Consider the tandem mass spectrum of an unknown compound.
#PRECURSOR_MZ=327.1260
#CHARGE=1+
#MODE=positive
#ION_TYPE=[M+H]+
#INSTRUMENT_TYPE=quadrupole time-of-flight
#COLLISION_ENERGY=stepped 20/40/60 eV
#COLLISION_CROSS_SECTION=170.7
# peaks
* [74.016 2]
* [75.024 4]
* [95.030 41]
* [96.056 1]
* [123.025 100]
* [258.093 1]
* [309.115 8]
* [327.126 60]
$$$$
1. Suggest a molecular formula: C17H15FN4O2
2. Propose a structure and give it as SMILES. O=C(Nc1cccc(OCCn2cncn2)c1)c1cccc(F)c1
